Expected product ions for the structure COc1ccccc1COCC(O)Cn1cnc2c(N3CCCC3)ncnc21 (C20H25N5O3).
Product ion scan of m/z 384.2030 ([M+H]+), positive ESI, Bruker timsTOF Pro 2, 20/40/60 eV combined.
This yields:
STRONG [>30%]: 91.055	121.065	190.109	384.204 | MEDIUM [5-30%]: 93.070	148.062	262.131 | WEAK [<5%]: 203.116
